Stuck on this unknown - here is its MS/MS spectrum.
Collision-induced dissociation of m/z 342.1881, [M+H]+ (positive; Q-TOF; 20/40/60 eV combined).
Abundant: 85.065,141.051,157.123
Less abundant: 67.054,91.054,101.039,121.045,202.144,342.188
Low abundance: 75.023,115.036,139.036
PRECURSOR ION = C18H26F2NO3+
FORMULA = C18H25F2NO3
RDBE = 6
GROUPS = amide, benzene ring, aryl fluoride
SMILES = CC(NC(=O)C(OCC1CCCO1)C(C)C)c1ccc(F)c(F)c1
